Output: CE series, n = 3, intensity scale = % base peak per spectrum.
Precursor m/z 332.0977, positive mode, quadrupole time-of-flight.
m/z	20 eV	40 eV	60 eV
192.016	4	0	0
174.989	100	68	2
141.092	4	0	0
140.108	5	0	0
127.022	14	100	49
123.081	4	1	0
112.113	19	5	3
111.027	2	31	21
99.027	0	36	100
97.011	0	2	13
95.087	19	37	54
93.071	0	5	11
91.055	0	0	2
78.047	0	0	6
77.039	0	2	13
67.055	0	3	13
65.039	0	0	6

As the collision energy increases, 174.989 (C6H7O2S2+) gives way to 99.027 (C5H7S+) as the dominant ion.
1. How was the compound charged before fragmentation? [M+H]+
2. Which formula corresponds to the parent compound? C14H21NO4S2
3. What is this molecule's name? (1r,4r)-4-[(4,5-dimethylthiophene-2-sulfonamido)methyl]cyclohexane-1-carboxylic acid
4. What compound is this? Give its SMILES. Cc1cc(S(=O)(=O)NCC2CCC(C(=O)O)CC2)sc1C
